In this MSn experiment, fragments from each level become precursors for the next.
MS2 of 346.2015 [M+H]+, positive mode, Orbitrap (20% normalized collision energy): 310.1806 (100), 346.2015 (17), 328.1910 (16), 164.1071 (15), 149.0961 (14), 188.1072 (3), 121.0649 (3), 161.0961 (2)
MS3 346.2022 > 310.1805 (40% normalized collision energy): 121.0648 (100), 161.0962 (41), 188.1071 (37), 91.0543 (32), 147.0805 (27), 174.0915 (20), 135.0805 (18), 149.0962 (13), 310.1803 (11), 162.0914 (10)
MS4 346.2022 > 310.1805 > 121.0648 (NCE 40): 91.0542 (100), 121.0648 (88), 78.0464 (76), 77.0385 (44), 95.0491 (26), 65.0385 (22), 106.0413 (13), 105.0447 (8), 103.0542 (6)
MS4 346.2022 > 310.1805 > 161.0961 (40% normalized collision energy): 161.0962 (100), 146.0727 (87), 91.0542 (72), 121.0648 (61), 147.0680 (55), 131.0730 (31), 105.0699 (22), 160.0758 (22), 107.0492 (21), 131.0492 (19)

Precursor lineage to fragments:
C20H28NO4+ -(H4O2)-> C20H24NO2+ -(C12H15NO)-> C8H9O+
C20H28NO4+ -(H4O2)-> C20H24NO2+ -(C9H11NO)-> C11H13O+
Question: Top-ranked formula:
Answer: C20H27NO4
Question: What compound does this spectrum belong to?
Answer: 2-{[2-hydroxy-2-(4-methoxyphenyl)-1-methylethyl]amino}-1-(4-methoxyphenyl)-1-propanol
Question: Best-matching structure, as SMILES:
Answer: COc1ccc(C(O)C(C)NC(C)C(O)c2ccc(OC)cc2)cc1
